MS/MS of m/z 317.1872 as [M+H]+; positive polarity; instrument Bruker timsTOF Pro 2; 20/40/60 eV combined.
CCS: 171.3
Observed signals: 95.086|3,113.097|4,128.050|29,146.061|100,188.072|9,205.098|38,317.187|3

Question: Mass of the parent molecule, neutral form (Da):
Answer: 316.1787
Question: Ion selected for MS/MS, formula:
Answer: C18H25N2O3+
Question: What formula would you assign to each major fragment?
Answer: 205.098 C11H13N2O2+; 188.072 C11H10NO2+; 146.061 C9H8NO+; 128.050 C9H6N+; 113.097 C7H13O+
Question: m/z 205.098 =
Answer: C11H13N2O2+
Question: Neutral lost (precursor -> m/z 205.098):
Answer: C7H12O
Question: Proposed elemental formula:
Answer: C18H24N2O3
Question: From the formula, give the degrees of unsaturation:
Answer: 8
Question: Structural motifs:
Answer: amide; lactam; benzene ring
Question: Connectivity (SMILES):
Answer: CCC1(NC(=O)CC2CC(=O)Nc3ccccc32)CCOCC1
